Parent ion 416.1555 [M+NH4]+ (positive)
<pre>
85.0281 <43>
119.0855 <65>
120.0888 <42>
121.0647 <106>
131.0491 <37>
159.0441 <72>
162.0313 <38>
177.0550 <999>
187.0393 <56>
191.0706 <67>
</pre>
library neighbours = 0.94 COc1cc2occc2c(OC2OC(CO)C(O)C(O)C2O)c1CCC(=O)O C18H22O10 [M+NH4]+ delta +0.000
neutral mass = 398.1213
candidate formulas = C18H22O10 (+0.9 ppm), C16H25Cl2F5O (+3.5 ppm), C14H22Cl2F2N6O (+4.2 ppm), C13H22ClF2N6O2P (+4.6 ppm); 91 CHNOPSFCl formulas within 5 ppm
formula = C18H22O10
fragments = 177.0550 C10H9O3+, 159.0441 C10H7O2+, 121.0647 C8H9O+
class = Organooxygen compounds / Carbohydrates and carbohydrate conjugates
groups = carboxylic acid, alcohol, methoxy, glycoside, benzene ring, furan
name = Cnidioside B
smiles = COc1c(OC2OC(CO)C(O)C(O)C2O)c(CCC(=O)O)cc2ccoc12
instrument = Orbitrap ID-X
collision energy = 60% (normalized)
